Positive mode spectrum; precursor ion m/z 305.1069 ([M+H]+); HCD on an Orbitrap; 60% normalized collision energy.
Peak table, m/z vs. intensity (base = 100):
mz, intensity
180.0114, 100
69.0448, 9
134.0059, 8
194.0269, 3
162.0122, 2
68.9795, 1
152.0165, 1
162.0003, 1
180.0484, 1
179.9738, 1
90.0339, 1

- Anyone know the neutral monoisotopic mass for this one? 304.0994
- Precursor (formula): C14H17N4O2S+
- Fragment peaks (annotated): 180.0114 C8H6NO2S+; 134.0059 C7H4NS+; 69.0448 C3H5N2+
- Which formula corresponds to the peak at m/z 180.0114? C8H6NO2S+
- Mass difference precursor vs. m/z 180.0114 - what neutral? C6H11N3
- Molecular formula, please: C14H16N4O2S
- Sum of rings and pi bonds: 9
- Predicted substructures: ester, methoxy, secondary amine, thiophene, imidazole
- Structure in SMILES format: COC(=O)c1cc2cc(CNCCn3ccnc3)sc2[nH]1
